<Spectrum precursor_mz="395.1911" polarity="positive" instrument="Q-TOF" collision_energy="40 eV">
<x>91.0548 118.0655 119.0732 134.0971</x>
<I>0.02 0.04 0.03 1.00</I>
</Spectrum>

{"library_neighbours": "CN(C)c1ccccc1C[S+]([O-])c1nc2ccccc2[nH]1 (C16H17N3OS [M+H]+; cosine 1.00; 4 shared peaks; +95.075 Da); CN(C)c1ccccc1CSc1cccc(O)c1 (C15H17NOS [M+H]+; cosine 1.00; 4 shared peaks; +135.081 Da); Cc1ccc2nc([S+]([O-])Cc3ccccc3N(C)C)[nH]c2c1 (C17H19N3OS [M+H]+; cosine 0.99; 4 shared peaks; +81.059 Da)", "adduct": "[M+H]+", "formula": "C22H26N4OS", "fragments": "134.0971 C9H12N+, 119.0732 C8H9N+, 118.0655 C8H8N+", "rdbe": "12", "smiles": "CN(Cc1csc(CNC(=O)c2ccccc2)n1)Cc1ccccc1N(C)C"}
